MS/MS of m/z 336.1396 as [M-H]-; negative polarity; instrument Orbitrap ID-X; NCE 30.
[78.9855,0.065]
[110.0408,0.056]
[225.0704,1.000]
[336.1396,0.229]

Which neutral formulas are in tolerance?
C24H19NO (+0.6 ppm), C13H24FN3O4S (-0.8 ppm), C16H23N3O3S (+2.6 ppm); 22 CHNOPSFCl formulas within 5 ppm
Which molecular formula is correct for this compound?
C16H23N3O3S
Which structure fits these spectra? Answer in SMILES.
CS(=O)(=O)Nc1cccc2c1CCN(C(=O)NCC1CCC1)C2
Common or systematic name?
N-(cyclobutylmethyl)-5-methanesulfonamido-1,2,3,4-tetrahydroisoquinoline-2-carboxamide
